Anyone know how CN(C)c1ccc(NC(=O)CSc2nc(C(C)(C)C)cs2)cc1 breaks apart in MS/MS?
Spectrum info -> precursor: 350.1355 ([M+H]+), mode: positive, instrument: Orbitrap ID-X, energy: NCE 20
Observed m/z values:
137.107 (I=4) = C8H13N2+
177.102 (I=63) = C10H13N2O+
186.041 (I=3) = C8H12NS2+
214.035 (I=76) = C9H12NOS2+
332.125 (I=5) = C17H22N3S2+
350.135 (I=100) = C17H24N3OS2+
